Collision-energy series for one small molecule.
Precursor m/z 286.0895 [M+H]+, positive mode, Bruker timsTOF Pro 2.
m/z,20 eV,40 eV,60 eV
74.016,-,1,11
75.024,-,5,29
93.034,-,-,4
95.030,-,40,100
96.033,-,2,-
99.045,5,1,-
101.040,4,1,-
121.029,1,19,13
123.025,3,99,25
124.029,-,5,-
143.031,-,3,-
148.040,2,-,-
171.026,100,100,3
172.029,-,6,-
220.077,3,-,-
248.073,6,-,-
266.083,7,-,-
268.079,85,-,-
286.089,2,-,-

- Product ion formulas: 268.079 C13H12F2NO3+, 171.026 C8H5F2O2+
- Formula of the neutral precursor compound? C13H13F2NO4
- Deduced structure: O=C(NCC1(C(=O)O)CC1)c1ccccc1OC(F)F
- Annotated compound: 1-({[2-(difluoromethoxy)phenyl]formamido}methyl)cyclopropane-1-carboxylic acid
